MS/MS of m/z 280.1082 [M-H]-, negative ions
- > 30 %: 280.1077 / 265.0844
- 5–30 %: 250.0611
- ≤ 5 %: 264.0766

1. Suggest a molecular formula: C16H15N3O2
2. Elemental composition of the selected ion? C16H14N3O2-
3. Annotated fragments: 265.0844 C15H11N3O2-; 264.0766 C15H10N3O2-; 250.0611 C14H8N3O2-
4. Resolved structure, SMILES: c1cccc(Nc2ncnc3cc(OC)c(OC)cc23)c1
5. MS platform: Orbitrap ID-X
6. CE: NCE 20%
